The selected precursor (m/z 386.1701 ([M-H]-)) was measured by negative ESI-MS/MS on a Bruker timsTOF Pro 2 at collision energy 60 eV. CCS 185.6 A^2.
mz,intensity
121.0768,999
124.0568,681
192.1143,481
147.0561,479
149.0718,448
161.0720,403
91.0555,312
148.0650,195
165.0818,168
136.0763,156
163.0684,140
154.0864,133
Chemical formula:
C18H24F3N3O3
Top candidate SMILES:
Cc1nn(CC(F)(F)F)c(C)c1C(C)C(=O)NC1CC2CC(C(=O)O)CC21
